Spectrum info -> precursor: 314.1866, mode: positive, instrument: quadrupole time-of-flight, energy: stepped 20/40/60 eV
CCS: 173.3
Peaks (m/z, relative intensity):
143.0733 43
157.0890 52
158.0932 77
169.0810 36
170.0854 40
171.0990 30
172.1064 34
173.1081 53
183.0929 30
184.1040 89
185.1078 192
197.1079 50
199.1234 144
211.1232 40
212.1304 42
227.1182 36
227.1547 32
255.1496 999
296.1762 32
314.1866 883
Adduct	[M+H]+
Neutral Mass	313.1790
Formula	C18H23N3O2
Rdbe	9
Groups	amide, alcohol, benzene ring, pyridine, piperidine
Smiles	CCc1cc(N2CCCC(O)(CC(N)=O)C2)c2ccccc2n1
Name	2-[1-(2-ethylquinolin-4-yl)-3-hydroxypiperidin-3-yl]acetamide
